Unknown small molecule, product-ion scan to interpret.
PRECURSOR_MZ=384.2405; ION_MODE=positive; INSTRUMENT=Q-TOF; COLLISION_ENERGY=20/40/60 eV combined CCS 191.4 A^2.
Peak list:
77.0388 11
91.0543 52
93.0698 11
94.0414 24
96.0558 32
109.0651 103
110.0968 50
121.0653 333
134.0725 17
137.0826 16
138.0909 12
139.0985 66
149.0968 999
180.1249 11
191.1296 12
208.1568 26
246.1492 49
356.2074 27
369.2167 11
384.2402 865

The [M+H]+ assignment implies a neutral mass of 384.2405 - 1.0073 = 383.2332 Da.
35 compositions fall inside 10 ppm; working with C21H29N5O2 (+2.9 ppm; RDBE 10).
Breaking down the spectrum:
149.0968 C10H13O+, loss of C11H17N5O
139.0985 C6H11N4+, loss of C15H19NO2
121.0653 C8H9O+, loss of C13H21N5O
109.0651 C7H9O+, loss of C14H21N5O
91.0543 C7H7+, loss of C14H23N5O2
Bond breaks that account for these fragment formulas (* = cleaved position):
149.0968 *C(C)(C)c1ccc(OC)cc1
139.0985 *N(C)Cc1nccc(N)n1
109.0651 *c1ccc(OC)cc1
The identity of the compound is COc1ccc(C(C)(C)C(=O)N2CCC(N(C)Cc3nccc(N)n3)C2)cc1, formula C21H29N5O2.
